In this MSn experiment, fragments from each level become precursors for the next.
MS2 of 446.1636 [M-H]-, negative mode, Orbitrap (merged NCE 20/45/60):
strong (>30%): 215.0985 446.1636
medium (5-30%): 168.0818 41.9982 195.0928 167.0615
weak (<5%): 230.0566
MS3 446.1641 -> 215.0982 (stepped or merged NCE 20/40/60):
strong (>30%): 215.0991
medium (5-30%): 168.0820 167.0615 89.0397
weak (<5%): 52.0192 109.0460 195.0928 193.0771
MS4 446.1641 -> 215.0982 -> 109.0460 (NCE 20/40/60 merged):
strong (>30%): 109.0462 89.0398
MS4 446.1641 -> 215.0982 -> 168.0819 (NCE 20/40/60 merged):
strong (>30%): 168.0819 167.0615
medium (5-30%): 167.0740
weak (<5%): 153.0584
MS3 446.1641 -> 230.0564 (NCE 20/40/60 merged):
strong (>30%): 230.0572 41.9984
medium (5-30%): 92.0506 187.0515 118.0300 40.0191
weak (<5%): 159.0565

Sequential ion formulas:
C24H21FN5O3- -(C11H9N3O3)-> C13H12FN2- -(C6H6N2)-> C7H6F-
C24H21FN5O3- -(C11H9N3O3)-> C13H12FN2- -(CH2FN)-> C12H10N-
C24H21FN5O3- -(C13H13FN2)-> C11H8N3O3-
1. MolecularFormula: C24H22FN5O3
2. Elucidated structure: Cc1ccc(-n2nc(C(=O)Nc3cccc(C4(C)NC(=O)NC4=O)c3)c3c2CCC3)c(F)c1
